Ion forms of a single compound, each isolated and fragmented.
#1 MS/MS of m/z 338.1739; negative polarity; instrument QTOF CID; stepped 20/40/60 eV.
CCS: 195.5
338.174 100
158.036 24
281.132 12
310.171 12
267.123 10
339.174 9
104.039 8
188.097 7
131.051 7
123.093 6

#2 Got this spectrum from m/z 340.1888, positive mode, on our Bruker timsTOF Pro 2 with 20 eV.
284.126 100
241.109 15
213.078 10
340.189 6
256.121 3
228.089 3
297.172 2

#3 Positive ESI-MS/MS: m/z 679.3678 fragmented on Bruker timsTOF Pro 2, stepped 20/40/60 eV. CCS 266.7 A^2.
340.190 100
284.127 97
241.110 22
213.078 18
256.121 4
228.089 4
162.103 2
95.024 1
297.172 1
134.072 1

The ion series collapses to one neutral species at 339.1812 from 338.1739 as [M-H]-; 339.1815 from 340.1888 as [M+H]+; 339.1803 from 679.3678 as [2M+H]+.
1. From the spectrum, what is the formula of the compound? C17H21N7O
2. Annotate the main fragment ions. from the [M-H]- precursor, 188.097 C9H10N5-, 123.093 C7H11N2-
3. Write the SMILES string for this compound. CCn1nnnc1-c1cccc(NC(=O)c2cnn(C(C)(C)C)c2)c1
4. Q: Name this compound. 1-tert-butyl-N-[3-(1-ethyl-1H-1,2,3,4-tetrazol-5-yl)phenyl]-1H-pyrazole-4-carboxamide
